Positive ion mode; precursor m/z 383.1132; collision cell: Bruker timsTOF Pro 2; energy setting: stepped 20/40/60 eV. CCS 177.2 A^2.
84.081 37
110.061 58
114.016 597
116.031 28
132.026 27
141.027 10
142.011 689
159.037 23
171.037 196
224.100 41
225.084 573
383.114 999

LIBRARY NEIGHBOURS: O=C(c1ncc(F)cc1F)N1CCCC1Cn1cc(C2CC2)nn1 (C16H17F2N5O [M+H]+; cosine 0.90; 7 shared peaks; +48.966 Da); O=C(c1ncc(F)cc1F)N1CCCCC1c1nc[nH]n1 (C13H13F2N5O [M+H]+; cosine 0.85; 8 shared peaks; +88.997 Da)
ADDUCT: [M+H]+
NEUTRAL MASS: 382.1053
FORMULA: C17H14F4N4O2
FRAGMENTS: 225.084 C11H11F2N2O+; 84.081 C5H10N+
SMILES: c1(C(=O)NC2CCCN(C(=O)c3ncc(F)cc3F)C2)ncc(F)cc1F
